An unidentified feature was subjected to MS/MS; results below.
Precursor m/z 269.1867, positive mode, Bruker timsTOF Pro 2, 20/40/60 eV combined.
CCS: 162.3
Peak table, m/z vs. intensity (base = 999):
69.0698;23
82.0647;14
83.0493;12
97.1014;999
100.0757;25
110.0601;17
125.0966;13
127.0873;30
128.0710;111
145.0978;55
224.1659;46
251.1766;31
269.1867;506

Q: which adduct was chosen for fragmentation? [M+H]+. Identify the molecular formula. C14H24N2O3. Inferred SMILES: CCC1(C(=O)NCC2CCC(C(N)=O)O2)CCCC1.
